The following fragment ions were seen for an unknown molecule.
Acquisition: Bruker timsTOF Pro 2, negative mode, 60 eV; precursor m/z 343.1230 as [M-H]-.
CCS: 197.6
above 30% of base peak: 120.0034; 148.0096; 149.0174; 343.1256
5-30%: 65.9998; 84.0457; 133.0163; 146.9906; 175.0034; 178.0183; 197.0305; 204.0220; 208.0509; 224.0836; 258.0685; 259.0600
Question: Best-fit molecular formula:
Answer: C17H20N4O2S
Question: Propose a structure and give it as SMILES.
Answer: C1CC(N2CCCC2=O)CCN1C(=O)c1c[nH]nc1-c1ccsc1
Question: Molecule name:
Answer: 1-{1-[3-(thiophen-3-yl)-1H-pyrazole-4-carbonyl]piperidin-4-yl}pyrrolidin-2-one
